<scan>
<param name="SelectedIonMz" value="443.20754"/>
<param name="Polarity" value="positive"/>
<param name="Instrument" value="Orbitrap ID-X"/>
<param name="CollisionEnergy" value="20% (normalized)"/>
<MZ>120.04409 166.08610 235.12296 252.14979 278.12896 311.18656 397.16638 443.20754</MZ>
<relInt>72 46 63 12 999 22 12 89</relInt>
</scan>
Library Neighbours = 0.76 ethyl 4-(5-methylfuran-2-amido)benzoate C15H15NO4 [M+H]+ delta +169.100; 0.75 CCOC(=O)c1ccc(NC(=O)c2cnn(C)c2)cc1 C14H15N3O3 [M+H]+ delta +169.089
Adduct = [M+H]+
Candidate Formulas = C26H26N4O3 (-0.5 ppm), C17H32ClFN4O6 (+1.9 ppm), C16H27ClF4N8 (+4.4 ppm); 78 CHNOPSFCl formulas within 5 ppm
Formula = C26H26N4O3
Fragments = 278.12896 C17H16N3O+; 235.12296 C16H15N2+; 120.04409 C7H6NO+
Groups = ester; urea; benzene ring; pyridine; indole
Smiles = CCOC(=O)c1ccccc1NC(=O)NCC(c1cccnc1)c1cn(C)c2ccccc12
Name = ETHYL 2-({[2-(1-METHYL-1H-INDOL-3-YL)-2-(PYRIDIN-3-YL)ETHYL]CARBAMOYL}AMINO)BENZOATE
